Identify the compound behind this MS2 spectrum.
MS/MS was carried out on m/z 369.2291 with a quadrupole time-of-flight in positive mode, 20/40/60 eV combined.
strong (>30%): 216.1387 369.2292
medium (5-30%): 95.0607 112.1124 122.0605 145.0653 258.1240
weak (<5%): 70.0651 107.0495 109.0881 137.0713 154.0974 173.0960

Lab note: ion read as [M+H]+, so M = 369.2291 - 1.0073 = 368.2218 Da.
There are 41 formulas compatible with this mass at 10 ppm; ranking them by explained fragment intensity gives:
C21H28N4O2 +1.6 ppm, 98%
C18H29FN4O3 -1.5 ppm, 93%
C14H25FN10O +5.8 ppm, 93%
C21H28N4O2 is favoured by the fragmentation data (+1.6 ppm; RDBE 10).
What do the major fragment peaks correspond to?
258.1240 C14H16N3O2+, loss of C7H13N
216.1387 C14H18NO+, loss of C7H11N3O
173.0960 C12H13O+, loss of C9H16N4O
154.0974 C7H12N3O+, loss of C14H17NO
145.0653 C10H9O+, loss of C11H20N4O
122.0605 C7H8NO+, loss of C14H21N3O
112.1124 C7H14N+, loss of C14H15N3O2
95.0607 C5H7N2+, loss of C16H22N2O2
70.0651 C4H8N+, loss of C17H21N3O2
Bond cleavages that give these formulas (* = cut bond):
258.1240 *Oc1ccccc1C(*)NC(=O)CCc1ccnn1C
216.1387 *C1CC2(CCN(C)CC2)Oc2ccccc21
154.0974 *NC(=O)CCc1ccnn1C
112.1124 *CC1(*)CCN(C)CC1
Pretty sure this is 3-(1-methyl-1H-pyrazol-5-yl)-N-{1'-methyl-3,4-dihydrospiro[1-benzopyran-2,4'-piperidin]-4-yl}propanamide, C21H28N4O2, SMILES CN1CCC2(CC1)CC(NC(=O)CCc1ccnn1C)c1ccccc1O2.
